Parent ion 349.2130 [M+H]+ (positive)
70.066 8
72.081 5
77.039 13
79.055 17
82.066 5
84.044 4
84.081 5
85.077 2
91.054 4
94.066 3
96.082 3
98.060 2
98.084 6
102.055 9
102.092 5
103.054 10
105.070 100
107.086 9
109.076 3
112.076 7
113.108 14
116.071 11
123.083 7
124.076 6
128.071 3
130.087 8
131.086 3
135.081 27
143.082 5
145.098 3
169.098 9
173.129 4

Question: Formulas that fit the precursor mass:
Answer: C19H34ClFS (+1.0 ppm), C19H28N2O4 (+2.3 ppm), C18H33ClO4 (-2.9 ppm), C16H29F5O2 (-8.8 ppm); 30 CHNOPSFCl formulas within 10 ppm
Question: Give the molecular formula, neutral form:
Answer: C19H28N2O4
Question: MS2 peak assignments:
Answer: 135.081 C9H11O+, 113.108 C6H13N2+, 105.070 C8H9+, 79.055 C6H7+, 77.039 C6H5+
Question: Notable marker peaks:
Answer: 77.039 = phenyl
Question: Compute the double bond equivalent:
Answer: 7
Question: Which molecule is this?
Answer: methyl 2-{4-[3-(2,3-dimethylphenoxy)propanoyl]-1,4-diazepan-1-yl}acetate
Question: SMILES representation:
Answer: COC(=O)CN1CCCN(C(=O)CCOc2cccc(C)c2C)CC1
Question: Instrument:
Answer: Bruker timsTOF Pro 2
Question: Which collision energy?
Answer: 60 eV
Question: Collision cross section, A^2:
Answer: 174.6
